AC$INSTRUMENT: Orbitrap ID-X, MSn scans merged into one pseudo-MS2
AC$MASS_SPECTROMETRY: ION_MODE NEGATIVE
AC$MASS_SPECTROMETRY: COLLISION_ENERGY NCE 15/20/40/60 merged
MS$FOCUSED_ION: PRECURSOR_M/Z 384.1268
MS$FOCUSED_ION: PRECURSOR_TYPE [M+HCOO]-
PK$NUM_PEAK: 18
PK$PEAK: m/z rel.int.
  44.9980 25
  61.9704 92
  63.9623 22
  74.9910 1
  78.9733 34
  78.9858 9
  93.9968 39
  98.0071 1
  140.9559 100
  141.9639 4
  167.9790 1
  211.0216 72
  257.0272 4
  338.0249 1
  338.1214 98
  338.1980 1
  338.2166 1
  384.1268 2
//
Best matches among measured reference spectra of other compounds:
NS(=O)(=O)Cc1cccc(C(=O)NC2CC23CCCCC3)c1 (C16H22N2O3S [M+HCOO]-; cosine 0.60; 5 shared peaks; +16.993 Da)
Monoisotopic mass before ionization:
339.1286
What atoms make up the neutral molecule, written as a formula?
C12H25N3O4S2
Write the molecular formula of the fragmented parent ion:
C13H26N3O6S2-
Give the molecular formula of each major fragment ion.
338.1214 C12H24N3O4S2-, 211.0216 C5H11N2O3S2-, 141.9639 CH4NO3S2-, 140.9559 CH3NO3S2-, 78.9858 CH3O2S-, 63.9623 O2S-, 61.9704 NOS-
What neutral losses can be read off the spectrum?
CH2O2 (formic acid from the adduct) to 338.1214
Identify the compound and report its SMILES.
CCC(C)(C)CNC(=O)N1CCS(=O)(=NS(C)(=O)=O)CC1
